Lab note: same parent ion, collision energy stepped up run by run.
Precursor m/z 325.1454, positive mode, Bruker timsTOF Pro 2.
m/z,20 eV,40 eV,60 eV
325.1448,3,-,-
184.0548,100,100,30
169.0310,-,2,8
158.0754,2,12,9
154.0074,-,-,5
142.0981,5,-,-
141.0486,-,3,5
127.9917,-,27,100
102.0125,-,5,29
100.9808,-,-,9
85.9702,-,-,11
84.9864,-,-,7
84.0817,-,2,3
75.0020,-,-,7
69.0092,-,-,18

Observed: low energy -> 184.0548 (C7H10N3OS+) base peak; high energy -> 127.9917 (C3H2N3OS+) base peak.
- Precursor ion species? [M+H]+
- What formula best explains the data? C13H20N6O2S
- Elucidated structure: C(C)(C)(NC(=O)Nc1nnc(C(C)(C)C)s1)c1nc(C)no1
